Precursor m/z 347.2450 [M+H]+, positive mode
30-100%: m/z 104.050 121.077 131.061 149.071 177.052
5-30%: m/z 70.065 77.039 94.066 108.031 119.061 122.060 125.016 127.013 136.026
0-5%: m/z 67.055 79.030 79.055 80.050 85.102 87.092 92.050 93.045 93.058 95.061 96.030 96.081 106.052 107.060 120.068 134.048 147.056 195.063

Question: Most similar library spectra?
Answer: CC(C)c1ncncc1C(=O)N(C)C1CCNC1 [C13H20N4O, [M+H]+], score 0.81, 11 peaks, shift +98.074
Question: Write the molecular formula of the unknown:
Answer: C19H30N4O2
Question: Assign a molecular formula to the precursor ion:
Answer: C19H31N4O2+
Question: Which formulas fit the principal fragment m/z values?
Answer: 149.071 C8H9N2O+; 131.061 C8H7N2+; 121.077 C7H9N2+; 119.061 C7H7N2+; 108.031 C5H4N2O+; 104.050 C7H6N+; 94.066 C6H8N+; 77.039 C6H5+
Question: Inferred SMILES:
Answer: CCCC(CC)C(=O)N1CCC(NC(=O)c2cncnc2C(C)C)C1
Question: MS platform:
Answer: Bruker timsTOF Pro 2
Question: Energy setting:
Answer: 60 eV
Question: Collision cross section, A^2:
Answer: 189.6
